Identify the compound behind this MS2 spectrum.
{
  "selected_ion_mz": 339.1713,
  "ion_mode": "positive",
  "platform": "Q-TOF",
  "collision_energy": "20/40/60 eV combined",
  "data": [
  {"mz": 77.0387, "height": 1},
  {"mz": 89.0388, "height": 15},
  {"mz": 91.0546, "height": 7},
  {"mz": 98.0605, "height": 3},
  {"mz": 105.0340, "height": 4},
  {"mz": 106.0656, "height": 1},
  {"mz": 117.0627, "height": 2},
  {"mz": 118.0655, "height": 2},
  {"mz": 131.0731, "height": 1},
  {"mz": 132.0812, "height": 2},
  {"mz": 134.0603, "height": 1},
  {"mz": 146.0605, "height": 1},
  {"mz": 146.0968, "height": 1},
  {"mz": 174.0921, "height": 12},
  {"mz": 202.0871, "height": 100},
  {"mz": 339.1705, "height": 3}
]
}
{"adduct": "[M+H]+", "formula": "C20H22N2O3", "smiles": "COc1ccc(C)cc1NC(=O)c1ccc(CN2CCCC2=O)cc1", "name": "N-(2-methoxy-5-methylphenyl)-4-[(2-oxopyrrolidin-1-yl)methyl]benzamide"}
